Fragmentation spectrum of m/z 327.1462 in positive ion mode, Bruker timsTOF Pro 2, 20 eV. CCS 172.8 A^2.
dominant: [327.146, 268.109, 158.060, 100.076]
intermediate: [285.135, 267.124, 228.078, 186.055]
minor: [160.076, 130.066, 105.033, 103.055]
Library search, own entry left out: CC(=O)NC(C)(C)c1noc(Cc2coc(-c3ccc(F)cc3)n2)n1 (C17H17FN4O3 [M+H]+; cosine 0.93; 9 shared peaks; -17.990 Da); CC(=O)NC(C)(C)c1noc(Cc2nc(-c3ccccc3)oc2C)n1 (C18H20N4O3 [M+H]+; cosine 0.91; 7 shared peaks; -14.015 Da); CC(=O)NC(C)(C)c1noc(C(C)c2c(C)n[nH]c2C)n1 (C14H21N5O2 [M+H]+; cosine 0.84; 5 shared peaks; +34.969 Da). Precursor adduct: [M+H]+. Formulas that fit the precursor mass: C15H23N2O4P (-1.9 ppm), C17H18N4O3 (+3.2 ppm), C9H19F5N4O3 (+3.7 ppm), C12H16F2N8O (-7.9 ppm); 44 CHNOPSFCl formulas within 10 ppm. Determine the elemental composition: C17H18N4O3. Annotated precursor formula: C17H19N4O3+. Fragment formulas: 285.135 C15H17N4O2+, 268.109 C15H14N3O2+, 267.124 C15H15N4O+, 158.060 C10H8NO+, 100.076 C5H10NO+. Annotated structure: CC(=O)NC(C)(C)c1noc(Cc2coc(-c3ccccc3)n2)n1.
